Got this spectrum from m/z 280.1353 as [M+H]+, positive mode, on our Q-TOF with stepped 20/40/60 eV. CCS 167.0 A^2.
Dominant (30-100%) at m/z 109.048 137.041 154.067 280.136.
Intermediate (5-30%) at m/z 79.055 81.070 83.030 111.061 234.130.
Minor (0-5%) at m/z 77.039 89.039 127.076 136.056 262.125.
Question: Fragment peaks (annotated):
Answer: 234.130 C14H17FNO+; 154.067 C8H9FNO+; 137.041 C8H6FO+; 111.061 C7H8F+; 81.070 C6H9+
Question: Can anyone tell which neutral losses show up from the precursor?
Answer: CH2O2 (formic acid (or H2O + CO)) to 234.130
Question: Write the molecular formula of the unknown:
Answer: C15H18FNO3
Question: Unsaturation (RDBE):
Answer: 7
Question: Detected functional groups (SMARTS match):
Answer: carboxylic acid; amide; benzene ring; aryl fluoride
Question: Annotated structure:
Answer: Cc1ccc(C(=O)NC2CCC(C(=O)O)CC2)c(F)c1
